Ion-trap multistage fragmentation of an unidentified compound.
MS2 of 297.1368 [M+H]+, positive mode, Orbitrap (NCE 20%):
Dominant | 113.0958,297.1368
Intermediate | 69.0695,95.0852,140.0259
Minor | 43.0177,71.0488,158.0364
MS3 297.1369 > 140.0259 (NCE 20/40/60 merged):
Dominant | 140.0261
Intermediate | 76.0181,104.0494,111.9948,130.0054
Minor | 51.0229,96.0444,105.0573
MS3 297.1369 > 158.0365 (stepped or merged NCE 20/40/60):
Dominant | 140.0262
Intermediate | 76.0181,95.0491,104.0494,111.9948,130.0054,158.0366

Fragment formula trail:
C15H22ClN2O2+ -(C8H15NO2)-> C7H7ClN+
- Which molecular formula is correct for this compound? C15H21ClN2O2
- Structure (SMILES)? CCC1(C(=O)NC(C)c2ccc(Cl)cn2)CCOCC1
